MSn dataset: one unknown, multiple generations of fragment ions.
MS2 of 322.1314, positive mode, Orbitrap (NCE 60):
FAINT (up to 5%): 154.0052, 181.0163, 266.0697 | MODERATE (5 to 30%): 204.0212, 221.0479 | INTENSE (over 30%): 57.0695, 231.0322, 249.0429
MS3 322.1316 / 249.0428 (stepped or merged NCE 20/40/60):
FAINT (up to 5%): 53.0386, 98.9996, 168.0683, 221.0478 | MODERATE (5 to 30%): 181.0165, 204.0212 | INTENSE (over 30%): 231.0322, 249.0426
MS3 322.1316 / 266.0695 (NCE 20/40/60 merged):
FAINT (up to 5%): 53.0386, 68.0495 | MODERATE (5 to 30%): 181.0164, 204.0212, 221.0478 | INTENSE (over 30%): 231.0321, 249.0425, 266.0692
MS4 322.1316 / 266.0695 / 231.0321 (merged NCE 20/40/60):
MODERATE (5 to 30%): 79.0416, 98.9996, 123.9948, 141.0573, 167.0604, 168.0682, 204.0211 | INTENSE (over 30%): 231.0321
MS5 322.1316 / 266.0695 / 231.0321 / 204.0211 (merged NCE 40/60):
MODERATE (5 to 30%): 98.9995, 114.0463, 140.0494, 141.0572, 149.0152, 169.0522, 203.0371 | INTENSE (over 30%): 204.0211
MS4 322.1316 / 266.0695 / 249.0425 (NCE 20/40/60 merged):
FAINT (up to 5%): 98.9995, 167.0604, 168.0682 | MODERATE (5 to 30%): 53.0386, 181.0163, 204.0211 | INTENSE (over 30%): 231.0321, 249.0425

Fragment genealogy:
C16H21ClN3O2+, minus C4H11N gives C12H10ClN2O2+
C16H21ClN3O2+, minus C4H8 gives C12H13ClN3O2+, minus H5NO gives C12H8ClN2O+, minus CHN gives C11H7ClNO+
C16H21ClN3O2+, minus C4H8 gives C12H13ClN3O2+, minus H3N gives C12H10ClN2O2+
ADDUCT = [M+H]+
FORMULA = C16H20ClN3O2
SMILES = CC(C)(C)NC(=O)C1CCN(c2nc3ccc(Cl)cc3o2)C1
